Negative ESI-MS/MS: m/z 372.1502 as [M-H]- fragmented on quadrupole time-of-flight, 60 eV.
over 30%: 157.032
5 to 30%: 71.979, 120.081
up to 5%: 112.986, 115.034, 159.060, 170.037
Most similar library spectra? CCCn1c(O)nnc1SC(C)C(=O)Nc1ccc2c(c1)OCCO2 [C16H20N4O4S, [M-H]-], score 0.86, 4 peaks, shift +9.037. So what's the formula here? C18H23N5O2S. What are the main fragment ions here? 120.081 C8H10N-. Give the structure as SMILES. CCCn1c(O)nnc1SCC(=O)N(CCC#N)c1cc(C)cc(C)c1.
